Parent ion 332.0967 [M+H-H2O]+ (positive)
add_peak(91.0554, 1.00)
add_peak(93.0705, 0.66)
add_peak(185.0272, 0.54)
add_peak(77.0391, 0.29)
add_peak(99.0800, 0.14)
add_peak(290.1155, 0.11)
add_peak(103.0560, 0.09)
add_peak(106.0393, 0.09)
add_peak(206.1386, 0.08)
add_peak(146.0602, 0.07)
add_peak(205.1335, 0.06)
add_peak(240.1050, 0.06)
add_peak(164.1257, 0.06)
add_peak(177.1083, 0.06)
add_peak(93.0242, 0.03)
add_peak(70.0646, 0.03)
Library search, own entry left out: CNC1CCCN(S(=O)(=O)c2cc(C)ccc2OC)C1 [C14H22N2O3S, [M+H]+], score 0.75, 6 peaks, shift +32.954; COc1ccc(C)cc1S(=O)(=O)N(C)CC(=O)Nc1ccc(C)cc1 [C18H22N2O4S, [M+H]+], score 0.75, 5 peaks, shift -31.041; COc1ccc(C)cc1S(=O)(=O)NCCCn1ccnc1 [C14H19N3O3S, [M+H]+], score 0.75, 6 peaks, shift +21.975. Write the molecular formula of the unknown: C17H19NO5S. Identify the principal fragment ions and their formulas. 185.0272 C8H9O3S+, 93.0705 C7H9+, 91.0554 C7H7+. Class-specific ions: 91.0554 = benzyl/tropylium, 77.0391 = phenyl. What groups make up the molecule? carboxylic acid, methoxy, sulfonamide, benzene ring. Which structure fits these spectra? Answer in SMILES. COc1ccc(C)cc1S(=O)(=O)NCc1ccccc1CC(=O)O. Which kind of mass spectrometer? Bruker timsTOF Pro 2. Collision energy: 20/40/60 eV combined. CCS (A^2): 178.2.
